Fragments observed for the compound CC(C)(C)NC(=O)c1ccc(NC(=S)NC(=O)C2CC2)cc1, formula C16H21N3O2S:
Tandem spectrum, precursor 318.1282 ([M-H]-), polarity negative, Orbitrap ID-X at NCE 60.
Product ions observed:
m=41.998 i=0.20 CNO- | m=57.975 i=0.91 CNS- | m=84.045 i=0.72 C4H6NO- | m=92.050 i=0.27 C6H6N- | m=109.040 i=1.00 | m=117.045 i=0.12 C7H5N2- | m=134.006 i=0.62 C7H4NS- | m=160.051 i=0.04 | m=191.118 i=0.13 C11H15N2O- | m=216.113 i=0.06 | m=233.075 i=0.05 C12H13N2OS- | m=259.144 i=0.10
